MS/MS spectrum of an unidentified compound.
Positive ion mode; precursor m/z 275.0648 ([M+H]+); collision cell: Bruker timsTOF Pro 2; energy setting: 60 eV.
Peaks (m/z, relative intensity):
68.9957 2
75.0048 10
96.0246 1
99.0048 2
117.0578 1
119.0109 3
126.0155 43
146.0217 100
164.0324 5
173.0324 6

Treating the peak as [M+H]+ leaves a neutral of 275.0648 - 1.0073 = 274.0575 Da.
formula_candidates=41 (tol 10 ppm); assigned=C11H9F3N2O3; error=+3.6 ppm; rdbe=7
My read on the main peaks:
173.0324 C7H4F3N2+, loss of C4H6O3
146.0217 C6H3F3N+, loss of C5H7NO3
126.0155 C6H2F2N+, loss of C5H8FNO3
The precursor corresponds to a C11H9F3N2O3 species with structure c1cc(C(F)(F)F)cnc1C(=O)NC1(C(=O)O)CC1.
